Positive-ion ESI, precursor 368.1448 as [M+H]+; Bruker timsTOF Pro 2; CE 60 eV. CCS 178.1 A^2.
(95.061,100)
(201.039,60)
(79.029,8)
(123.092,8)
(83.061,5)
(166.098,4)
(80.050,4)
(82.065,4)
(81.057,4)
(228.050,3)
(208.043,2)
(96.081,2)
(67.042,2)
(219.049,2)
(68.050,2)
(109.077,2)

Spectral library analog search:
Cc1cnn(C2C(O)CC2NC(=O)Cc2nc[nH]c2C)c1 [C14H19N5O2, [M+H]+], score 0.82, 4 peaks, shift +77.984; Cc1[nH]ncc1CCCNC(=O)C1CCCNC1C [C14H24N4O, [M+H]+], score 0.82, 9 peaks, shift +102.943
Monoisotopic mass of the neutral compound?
367.1368
Candidate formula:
C15H16F3N7O
SMILES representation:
c1(CCCNC(=O)c2cc(C)nc3nc(C(F)(F)F)nn23)cnn(C)c1
